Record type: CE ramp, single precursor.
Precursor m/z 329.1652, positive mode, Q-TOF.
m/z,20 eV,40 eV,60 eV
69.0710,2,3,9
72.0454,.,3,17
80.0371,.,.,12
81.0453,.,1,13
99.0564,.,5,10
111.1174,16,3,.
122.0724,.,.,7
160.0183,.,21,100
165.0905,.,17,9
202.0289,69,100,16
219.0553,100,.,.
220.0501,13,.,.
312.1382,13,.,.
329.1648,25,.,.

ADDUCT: [M+H]+
FRAGMENTS: 312.1382 C14H22N3O3S+; 111.1174 C8H15+; 81.0453 C4H5N2+; 80.0371 C4H4N2+; 72.0454 C3H6NO+
FORMULA: C14H24N4O3S
SMILES: CC(C1CCCCC1)N(C)C(=O)Cn1cc(S(N)(=O)=O)cn1
NAME: N-(1-cyclohexylethyl)-N-methyl-2-(4-sulfamoyl-1H-pyrazol-1-yl)acetamide
